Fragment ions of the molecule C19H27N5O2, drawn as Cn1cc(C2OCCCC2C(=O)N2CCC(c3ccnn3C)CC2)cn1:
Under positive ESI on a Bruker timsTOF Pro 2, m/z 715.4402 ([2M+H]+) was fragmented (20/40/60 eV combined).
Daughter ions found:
[164.0815,0.04]
[164.1187,0.02]
[166.1345,0.06]
[192.1137,0.34]
[193.0977,0.06]
[276.1697,0.03]
[340.2147,0.03]
[358.2250,1.00]
